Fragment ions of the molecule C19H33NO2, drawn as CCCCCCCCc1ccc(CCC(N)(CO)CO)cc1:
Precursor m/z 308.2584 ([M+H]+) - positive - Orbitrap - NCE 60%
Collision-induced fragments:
- s (>30%): 105.0695 / 91.0538 / 57.0696
- m (5-30%): 128.0616 / 41.0384 / 43.0541 / 129.0695 / 143.0852 / 142.0774 / 157.1009 / 117.0695 / 131.0852
